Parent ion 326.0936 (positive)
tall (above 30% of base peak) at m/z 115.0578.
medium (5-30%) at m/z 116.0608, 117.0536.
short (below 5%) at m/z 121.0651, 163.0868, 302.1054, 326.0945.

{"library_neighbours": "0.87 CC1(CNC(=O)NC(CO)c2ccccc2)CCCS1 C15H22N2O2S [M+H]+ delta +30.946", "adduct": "[M+Na]+", "formula": "C15H17N3O2S", "fragments": "115.0578 C6H11S+", "smiles": "O=C(OCC1CCSCC1)c1cccc(-n2cccn2)n1", "name": "(thian-4-yl)methyl 6-(1H-pyrazol-1-yl)pyridine-2-carboxylate", "instrument": "Bruker timsTOF Pro 2", "collision_energy": "20 eV", "ccs": "180.5"}
